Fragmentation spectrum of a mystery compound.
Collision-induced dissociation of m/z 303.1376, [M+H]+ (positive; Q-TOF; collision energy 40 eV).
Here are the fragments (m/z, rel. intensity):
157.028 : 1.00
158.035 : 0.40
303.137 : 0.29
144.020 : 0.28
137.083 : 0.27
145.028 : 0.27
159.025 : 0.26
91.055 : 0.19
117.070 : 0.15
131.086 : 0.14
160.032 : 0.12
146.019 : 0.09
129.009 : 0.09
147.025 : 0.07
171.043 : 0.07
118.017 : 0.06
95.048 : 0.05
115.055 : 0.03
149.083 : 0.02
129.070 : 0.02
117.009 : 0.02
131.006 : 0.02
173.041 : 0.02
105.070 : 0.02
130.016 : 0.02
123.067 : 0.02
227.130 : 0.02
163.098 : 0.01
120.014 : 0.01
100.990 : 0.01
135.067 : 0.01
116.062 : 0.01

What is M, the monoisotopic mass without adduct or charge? 302.1298. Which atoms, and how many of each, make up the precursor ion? C16H20ClN4+. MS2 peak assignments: 158.035 C5H7ClN4+; 157.028 C5H6ClN4+; 145.028 C4H6ClN4+; 144.020 C4H5ClN4+; 137.083 C6H9N4+. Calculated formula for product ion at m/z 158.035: C5H7ClN4+. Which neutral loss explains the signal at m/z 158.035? C11H13. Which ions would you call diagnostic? 91.055 = benzyl/tropylium. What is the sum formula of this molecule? C16H19ClN4. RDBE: 9. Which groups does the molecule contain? aniline nitrogen, benzene ring, piperidine, pyrimidine, aryl chloride. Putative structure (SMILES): CC1CC(c2ccccc2)CCN1c1ncnc(N)c1Cl. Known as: 5-chloro-6-(2-methyl-4-phenylpiperidin-1-yl)pyrimidin-4-amine.
